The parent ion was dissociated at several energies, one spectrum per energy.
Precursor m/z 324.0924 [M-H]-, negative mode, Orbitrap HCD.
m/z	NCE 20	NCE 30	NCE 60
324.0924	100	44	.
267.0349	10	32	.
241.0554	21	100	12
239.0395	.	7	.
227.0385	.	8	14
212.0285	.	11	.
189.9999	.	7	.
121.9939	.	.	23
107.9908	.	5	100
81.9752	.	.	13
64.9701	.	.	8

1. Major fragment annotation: 267.0349 C13H7N4OS-; 241.0554 C12H9N4S-; 212.0285 C11H6N3S-
2. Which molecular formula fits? C16H15N5OS
3. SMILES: O=C(CNc1nc(-c2ccccn2)nc2sccc12)NC1CC1
